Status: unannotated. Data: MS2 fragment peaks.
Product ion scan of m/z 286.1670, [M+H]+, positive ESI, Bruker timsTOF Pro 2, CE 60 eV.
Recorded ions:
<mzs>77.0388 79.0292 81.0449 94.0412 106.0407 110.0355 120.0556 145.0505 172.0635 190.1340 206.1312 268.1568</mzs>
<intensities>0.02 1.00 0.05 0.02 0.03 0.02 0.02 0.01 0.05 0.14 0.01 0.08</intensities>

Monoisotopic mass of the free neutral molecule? 285.1590
Give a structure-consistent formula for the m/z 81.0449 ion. C4H5N2+
Neutral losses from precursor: H2O (water) to 268.1568
Deduce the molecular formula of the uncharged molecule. C15H19N5O
Putative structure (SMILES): O=C(Nc1cc(C2CCCCCC2)[nH]n1)c1cnccn1
